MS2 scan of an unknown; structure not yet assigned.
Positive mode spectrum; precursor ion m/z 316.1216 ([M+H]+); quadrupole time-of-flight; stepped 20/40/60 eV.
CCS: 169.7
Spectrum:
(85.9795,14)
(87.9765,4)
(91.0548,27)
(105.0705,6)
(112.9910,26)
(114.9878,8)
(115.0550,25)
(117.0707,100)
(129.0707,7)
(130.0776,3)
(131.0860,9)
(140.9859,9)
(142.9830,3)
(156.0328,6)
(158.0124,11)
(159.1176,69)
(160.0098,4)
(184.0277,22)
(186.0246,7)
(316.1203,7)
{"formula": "C17H18ClN3O", "smiles": "n1cnc(C(=O)N2C(C)CC(c3ccccc3)C2C)c(Cl)c1"}
